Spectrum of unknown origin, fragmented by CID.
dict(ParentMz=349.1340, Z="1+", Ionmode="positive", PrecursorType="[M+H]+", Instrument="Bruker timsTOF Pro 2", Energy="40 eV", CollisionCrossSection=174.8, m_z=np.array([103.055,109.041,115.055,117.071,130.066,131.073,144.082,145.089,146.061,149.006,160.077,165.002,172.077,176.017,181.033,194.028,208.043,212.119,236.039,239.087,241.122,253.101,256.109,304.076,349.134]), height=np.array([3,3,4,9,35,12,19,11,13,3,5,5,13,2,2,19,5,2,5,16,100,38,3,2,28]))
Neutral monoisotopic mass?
348.1256
What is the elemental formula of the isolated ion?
C16H21N4O3S+
Exercise: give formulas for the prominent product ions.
253.101 C12H17N2O2S+, 239.087 C11H15N2O2S+, 194.028 C9H8NO2S+, 144.082 C10H10N+, 130.066 C9H8N+
Interpret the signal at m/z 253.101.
C12H17N2O2S+
How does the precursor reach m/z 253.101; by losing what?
C4H4N2O
Composition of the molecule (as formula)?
C16H20N4O3S
What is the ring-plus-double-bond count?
9
Detected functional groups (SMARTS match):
amide, sulfonamide, benzene ring, imidazole
SMILES:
CN(C)S(=O)(=O)c1cccc2c1CCN(C(=O)Cn1ccnc1)C2
